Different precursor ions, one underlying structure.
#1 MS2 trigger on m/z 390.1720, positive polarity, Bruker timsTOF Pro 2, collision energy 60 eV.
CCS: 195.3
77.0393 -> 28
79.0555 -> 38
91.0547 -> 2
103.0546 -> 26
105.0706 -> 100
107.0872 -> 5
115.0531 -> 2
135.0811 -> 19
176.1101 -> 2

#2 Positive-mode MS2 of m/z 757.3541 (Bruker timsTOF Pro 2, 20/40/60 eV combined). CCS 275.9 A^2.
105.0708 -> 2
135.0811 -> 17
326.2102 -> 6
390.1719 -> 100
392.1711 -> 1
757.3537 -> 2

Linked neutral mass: 367.1828 from 390.1720 as [M+Na]+; 367.1824 from 757.3541 as [2M+Na]+
formula	C19H29NO4S
fragments	from the [2M+Na]+ precursor, 390.1719 C19H29NNaO4S+; 135.0811 C9H11O+
smiles	COc1ccc(C)cc1CS(=O)(=O)CC(=O)N(C)C1CCCCC1C
